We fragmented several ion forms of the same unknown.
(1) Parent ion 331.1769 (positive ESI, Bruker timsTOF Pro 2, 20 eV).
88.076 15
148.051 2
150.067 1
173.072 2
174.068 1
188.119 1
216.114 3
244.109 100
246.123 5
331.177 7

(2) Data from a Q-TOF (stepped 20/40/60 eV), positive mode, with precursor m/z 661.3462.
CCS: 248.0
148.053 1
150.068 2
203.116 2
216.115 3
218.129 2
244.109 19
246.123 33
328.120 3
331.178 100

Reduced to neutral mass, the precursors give 330.1696 from 331.1769 as [M+H]+, 330.1695 from 661.3462 as [2M+H]+.
Question: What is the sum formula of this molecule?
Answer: C17H22N4O3
Question: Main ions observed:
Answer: from the [2M+H]+ precursor, 331.178 C17H23N4O3+; 246.123 C13H16N3O2+; 244.109 C13H14N3O2+
Question: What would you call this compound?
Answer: 3-[5-(1-cyclopropylethyl)-1,2,4-oxadiazol-3-yl]-5-[(morpholin-4-yl)methyl]-1,2-dihydropyridin-2-one
Question: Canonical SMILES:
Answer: c1(CN2CCOCC2)c[nH]c(=O)c(-c2noc(C(C)C3CC3)n2)c1
